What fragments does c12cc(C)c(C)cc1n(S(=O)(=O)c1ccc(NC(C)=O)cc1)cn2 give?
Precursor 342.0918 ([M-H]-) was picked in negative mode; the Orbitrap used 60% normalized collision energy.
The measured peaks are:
92.0505 39
94.0298 35
122.0248 88
133.0534 364
134.0248 91
136.0405 25
145.0772 999
149.0483 176
